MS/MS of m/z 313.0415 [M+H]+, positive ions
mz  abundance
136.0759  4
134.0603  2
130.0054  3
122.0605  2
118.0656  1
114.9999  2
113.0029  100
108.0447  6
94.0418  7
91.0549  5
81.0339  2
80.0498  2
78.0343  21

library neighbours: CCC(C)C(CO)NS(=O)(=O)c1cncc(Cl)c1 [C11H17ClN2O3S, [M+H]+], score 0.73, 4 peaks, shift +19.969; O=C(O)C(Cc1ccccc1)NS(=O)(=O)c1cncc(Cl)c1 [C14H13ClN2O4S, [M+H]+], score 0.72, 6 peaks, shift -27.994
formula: C13H13ClN2O3S
fragments: 136.0759 C8H10NO+; 108.0447 C6H6NO+; 78.0343 C5H4N+
smiles: c1(N(CC)S(=O)(=O)c2cncc(Cl)c2)ccc(O)cc1
name: 5-chloro-N-ethyl-N-(4-hydroxyphenyl)pyridine-3-sulfonamide
instrument: Bruker timsTOF Pro 2
collision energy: 60 eV
ccs: 170.5
